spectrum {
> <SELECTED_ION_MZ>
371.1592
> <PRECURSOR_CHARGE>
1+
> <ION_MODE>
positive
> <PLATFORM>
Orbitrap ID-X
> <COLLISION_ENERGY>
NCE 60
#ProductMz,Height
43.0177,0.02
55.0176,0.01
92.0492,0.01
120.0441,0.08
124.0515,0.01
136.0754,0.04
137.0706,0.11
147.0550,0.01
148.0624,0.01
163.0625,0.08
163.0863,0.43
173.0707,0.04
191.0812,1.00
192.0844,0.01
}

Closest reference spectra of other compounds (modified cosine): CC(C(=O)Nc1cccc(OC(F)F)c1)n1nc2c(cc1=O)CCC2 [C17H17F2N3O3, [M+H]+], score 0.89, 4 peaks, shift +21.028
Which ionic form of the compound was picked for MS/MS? [M+H]+
Formula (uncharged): C20H22N2O5
Annotated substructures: lactam; ketone; methoxy; aniline nitrogen; benzene ring
Write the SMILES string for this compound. COc1ccc(C(=O)CCNc2ccc3c(c2)OC(C)C(=O)N3)cc1OC
